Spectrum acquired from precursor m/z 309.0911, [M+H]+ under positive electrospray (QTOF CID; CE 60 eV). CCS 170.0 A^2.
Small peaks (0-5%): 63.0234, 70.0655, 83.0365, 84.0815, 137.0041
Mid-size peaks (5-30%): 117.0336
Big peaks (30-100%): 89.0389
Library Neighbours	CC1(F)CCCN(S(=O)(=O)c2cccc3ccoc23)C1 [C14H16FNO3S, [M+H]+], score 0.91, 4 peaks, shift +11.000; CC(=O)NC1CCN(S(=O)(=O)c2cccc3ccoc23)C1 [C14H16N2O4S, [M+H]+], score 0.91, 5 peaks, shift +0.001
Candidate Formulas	C6H16Cl2F2N8 (-1.6 ppm), C14H16N2O4S (+2.4 ppm), C8H19Cl2FN4O3 (+6.5 ppm), C16H17ClO4 (+7.4 ppm); 62 CHNOPSFCl formulas within 10 ppm
Formula	C14H16N2O4S
Fragments	117.0336 C8H5O+, 89.0389 C7H5+, 84.0815 C5H10N+
Name	N-(2-methyl-6-oxopiperidin-3-yl)-1-benzofuran-7-sulfonamide
Smiles	CC1NC(=O)CCC1NS(=O)(=O)c1cccc2ccoc12
